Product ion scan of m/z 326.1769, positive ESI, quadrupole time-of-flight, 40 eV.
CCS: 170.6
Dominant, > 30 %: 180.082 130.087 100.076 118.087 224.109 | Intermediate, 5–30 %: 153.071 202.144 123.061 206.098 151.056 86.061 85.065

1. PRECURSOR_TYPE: [M+H]+
2. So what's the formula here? C17H24FNO4
3. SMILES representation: OC(COC1CCOCC1)CN1CCOc2cccc(F)c2C1
